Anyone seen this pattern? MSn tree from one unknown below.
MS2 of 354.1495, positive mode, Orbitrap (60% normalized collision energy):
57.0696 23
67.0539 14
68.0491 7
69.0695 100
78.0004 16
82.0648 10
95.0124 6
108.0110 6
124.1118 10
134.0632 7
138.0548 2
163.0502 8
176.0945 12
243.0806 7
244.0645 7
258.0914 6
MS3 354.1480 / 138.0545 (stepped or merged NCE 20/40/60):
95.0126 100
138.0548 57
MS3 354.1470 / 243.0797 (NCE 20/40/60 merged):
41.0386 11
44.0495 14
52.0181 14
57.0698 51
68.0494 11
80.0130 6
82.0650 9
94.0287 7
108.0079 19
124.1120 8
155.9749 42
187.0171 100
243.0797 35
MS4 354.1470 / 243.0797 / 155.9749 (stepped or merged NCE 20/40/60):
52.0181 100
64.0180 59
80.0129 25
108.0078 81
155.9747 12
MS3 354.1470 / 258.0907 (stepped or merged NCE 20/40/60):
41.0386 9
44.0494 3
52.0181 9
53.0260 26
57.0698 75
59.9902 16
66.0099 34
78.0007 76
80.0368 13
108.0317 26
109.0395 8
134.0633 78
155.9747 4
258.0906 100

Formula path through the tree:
C16H24N3O4S+, minus C6H8O gives C10H16N3O3S+
ADDUCT	[M+H]+
FORMULA	C16H23N3O4S
SMILES	O=S(=O)(c1cc(-c2nnc(C3CCCC3)o2)co1)N(C)CCCC
